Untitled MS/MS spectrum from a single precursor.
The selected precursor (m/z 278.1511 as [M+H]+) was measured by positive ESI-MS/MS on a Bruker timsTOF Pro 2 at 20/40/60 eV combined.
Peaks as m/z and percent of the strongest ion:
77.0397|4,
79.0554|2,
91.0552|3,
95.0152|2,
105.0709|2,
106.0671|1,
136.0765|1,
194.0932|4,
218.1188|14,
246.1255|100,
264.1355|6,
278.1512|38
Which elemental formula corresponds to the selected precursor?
C14H20N3O3+
Assigned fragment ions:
264.1355 C13H18N3O3+; 246.1255 C13H16N3O2+; 194.0932 C9H12N3O2+; 91.0552 C7H7+; 77.0397 C6H5+
Predicted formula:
C14H19N3O3
Index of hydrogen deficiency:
7
Report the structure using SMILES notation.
COC(=O)c1ccc(N2CC(C)OC(C3CC3)C2)nn1
